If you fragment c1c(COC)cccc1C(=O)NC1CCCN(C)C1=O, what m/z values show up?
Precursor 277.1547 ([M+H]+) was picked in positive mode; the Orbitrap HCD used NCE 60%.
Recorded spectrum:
- over 30%: 89.038 [C7H5+] 91.054 [C7H7+] 149.059 [C9H9O2+]
- 5 to 30%: 79.054 [C6H7+] 95.049 [C6H7O+] 107.049 [C7H7O+] 119.049 [C8H7O+] 121.064 [C8H9O+]
